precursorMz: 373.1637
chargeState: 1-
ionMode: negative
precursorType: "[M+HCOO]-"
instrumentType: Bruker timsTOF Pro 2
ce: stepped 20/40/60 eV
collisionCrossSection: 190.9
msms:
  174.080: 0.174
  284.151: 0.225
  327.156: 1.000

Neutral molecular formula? C16H20N6O2
Which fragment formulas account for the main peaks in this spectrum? 327.156 C16H19N6O2-, 284.151 C15H18N5O-, 174.080 C8H8N5-
Groups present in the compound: amide; pyrrolidine; imidazole
Best-matching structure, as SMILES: Cc1nccn1-c1cncc(N2CC3COCCC3(C(N)=O)C2)n1
Name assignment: (3aR,7aR)-2-[6-(2-methyl-1H-imidazol-1-yl)pyrazin-2-yl]-octahydropyrano[3,4-c]pyrrole-7a-carboxamide
